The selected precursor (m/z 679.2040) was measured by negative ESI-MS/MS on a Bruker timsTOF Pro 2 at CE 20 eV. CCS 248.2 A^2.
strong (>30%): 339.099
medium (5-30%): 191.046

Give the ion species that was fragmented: [2M-H]-. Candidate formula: C18H16N2O5. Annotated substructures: carboxylic acid, amide, lactam, benzene ring. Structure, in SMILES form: O=C1COc2cc(C(=O)NCC(C(=O)O)c3ccccc3)ccc2N1.
